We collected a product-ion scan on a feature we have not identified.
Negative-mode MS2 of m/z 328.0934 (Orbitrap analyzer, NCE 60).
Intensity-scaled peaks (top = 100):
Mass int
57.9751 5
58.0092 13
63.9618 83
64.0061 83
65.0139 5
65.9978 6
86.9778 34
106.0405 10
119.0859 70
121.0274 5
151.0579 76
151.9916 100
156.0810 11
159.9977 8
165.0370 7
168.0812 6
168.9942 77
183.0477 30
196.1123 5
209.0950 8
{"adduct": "[M-H]-", "formula": "C14H17F2N3O2S", "smiles": "Cc1cc(C)c(S(=O)(=O)Nc2c(C(F)F)n[nH]c2C)c(C)c1"}
